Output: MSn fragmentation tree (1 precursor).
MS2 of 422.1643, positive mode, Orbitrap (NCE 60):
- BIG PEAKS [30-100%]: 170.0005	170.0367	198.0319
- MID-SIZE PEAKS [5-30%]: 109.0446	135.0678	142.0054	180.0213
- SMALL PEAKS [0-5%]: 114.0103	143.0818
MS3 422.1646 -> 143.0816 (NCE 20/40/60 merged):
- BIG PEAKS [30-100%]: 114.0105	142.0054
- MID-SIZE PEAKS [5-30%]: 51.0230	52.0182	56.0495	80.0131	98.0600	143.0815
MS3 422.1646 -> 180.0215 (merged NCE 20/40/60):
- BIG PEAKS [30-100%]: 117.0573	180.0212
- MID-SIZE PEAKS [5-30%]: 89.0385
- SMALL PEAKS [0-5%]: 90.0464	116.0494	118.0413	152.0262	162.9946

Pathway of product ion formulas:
C21H26ClFN3O3+ -(C15H15ClFNO)-> C6H11N2O2+
C21H26ClFN3O3+ -(C12H19FN2O2)-> C9H7ClNO+
Q: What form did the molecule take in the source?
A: [M+H]+
Q: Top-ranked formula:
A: C21H25ClFN3O3
Q: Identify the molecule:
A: Mosapride
Q: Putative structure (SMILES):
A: CCOc1cc(N)c(Cl)cc1C(=O)NCC1CN(Cc2ccc(F)cc2)CCO1
